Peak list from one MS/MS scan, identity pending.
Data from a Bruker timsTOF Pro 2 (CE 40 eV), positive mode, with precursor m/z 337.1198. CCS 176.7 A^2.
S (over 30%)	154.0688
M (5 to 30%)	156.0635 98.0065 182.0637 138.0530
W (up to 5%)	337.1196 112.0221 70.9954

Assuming [M+H]+, what neutral mass results? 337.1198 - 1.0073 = 336.1125 Da.
Got 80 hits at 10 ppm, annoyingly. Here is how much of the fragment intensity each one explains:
C8H19ClF2N6O4 +0.3 ppm, 100%
C9H17FN8O3S -0.9 ppm, 100%
C14H19F3N2O2S +1.8 ppm, 100%
C13H18F2N2O6 -2.3 ppm, 100%
C12H16N8O2S +2.5 ppm, 100%
The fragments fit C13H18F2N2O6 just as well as C14H19F3N2O2S, but the true formula is C14H19F3N2O2S (+1.8 ppm, RDBE 5).
What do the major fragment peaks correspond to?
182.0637 C9H12NOS+, loss of C5H8F3NO
156.0635 C5H9F3NO+, loss of C9H11NOS
154.0688 C8H12NS+, loss of C6H8F3NO2
138.0530 C5H7F3N+, loss of C9H13NO2S
Candidate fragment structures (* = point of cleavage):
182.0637 *C(=O)Cc1csc(C(C)(C)C)n1
156.0635 *N1CCC(O)(C(F)(F)F)C1
154.0688 *Cc1csc(C(C)(C)C)n1
138.0530 *N1CCC(*)(C(F)(F)F)C1
Answer: 2-(2-tert-butyl-1,3-thiazol-4-yl)-1-[3-hydroxy-3-(trifluoromethyl)pyrrolidin-1-yl]ethan-1-one; C14H19F3N2O2S; CC(C)(C)c1nc(CC(=O)N2CCC(O)(C(F)(F)F)C2)cs1
Why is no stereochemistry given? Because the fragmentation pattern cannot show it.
